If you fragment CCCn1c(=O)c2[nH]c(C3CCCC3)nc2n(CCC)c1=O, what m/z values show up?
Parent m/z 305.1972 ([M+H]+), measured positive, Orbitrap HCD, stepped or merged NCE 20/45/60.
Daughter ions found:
major (>30%)	305.1970 [C16H25N4O2+]; 221.1038 [C10H13N4O2+]; 178.0979
moderate (5-30%)	263.1505 [C13H19N4O2+]; 222.0879; 220.1449
minor (<5%)	196.1084; 110.0351
